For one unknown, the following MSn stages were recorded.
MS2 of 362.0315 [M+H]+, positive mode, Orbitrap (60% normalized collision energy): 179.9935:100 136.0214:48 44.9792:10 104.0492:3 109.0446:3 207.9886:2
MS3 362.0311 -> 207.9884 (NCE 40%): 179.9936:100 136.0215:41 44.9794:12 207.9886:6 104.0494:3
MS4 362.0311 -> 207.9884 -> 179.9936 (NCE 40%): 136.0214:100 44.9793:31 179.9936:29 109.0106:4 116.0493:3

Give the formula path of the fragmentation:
C17H13FNO3S2+ -(C8H7FO2)-> C9H6NOS2+ -(CO)-> C8H6NS2+
1. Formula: C17H12FNO3S2
2. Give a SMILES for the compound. O=C(CSc1nc2ccccc2s1)OCC(=O)c1ccc(F)cc1
